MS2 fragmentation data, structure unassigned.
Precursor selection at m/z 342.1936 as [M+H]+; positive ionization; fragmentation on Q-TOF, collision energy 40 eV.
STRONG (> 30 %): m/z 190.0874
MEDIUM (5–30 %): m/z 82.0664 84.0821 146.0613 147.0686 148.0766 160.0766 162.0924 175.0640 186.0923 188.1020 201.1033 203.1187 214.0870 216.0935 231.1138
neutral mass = 341.1852
precursor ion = C18H24N5O2+
fragments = 175.0640 C8H7N4O+, 162.0924 C10H12NO+, 148.0766 C9H10NO+, 84.0821 C5H10N+, 82.0664 C5H8N+
formula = C18H23N5O2
rdbe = 10
groups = amide; secondary amine; benzene ring; piperidine
smiles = N1(C(=O)c2nnn(C3CCNCC3)c2C)CCOc2cc(C)ccc21
